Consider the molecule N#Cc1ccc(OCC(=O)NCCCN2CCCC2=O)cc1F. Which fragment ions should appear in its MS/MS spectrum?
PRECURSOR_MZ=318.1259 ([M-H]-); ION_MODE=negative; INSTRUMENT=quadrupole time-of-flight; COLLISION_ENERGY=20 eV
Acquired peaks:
136.0206:100[C7H3FNO-] 150.0343:4 260.1211:53[C14H15FN3O-]
CCS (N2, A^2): 174.7
